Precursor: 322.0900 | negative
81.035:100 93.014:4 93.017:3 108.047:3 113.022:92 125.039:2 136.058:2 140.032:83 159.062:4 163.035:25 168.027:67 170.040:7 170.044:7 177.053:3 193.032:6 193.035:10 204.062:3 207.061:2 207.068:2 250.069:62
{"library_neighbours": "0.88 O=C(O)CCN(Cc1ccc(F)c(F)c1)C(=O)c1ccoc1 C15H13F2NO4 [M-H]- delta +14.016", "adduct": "[M-H]-", "candidate_formulas": "C16H15F2NO4 (+1.1 ppm), C10H17F4NO6 (-6.0 ppm), C11H18FN3O5S (+6.7 ppm), C14H14F5NO2 (+8.7 ppm); 58 CHNOPSFCl formulas within 10 ppm", "formula": "C16H15F2NO4", "fragments": "250.069 C13H10F2NO2-; 170.044 C8H6F2NO-; 168.027 C8H4F2NO-; 140.032 C7H4F2N-; 113.022 C6H3F2-", "smiles": "Cc1cc(C(=O)N(CCC(=O)O)Cc2ccc(F)c(F)c2)co1", "instrument": "Bruker timsTOF Pro 2", "collision_energy": "40 eV", "ccs": "177.4"}
